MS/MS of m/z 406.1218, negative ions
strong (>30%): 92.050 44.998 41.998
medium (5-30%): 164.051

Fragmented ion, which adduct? [M+HCOO]-
Candidate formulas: C18H17F2N3O3 (-0.6 ppm), C12H25ClFN3O4S (-0.7 ppm), C9H19F3N7O3P (-0.9 ppm); 46 CHNOPSFCl formulas within 5 ppm
Formula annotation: C18H17F2N3O3
Report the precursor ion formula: C19H18F2N3O5-
Which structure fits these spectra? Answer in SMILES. COc1cc(F)c(C2CNC(=O)C2NC(=O)Nc2ccccc2)c(F)c1
Instrument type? Orbitrap ID-X
Collision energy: NCE 60%
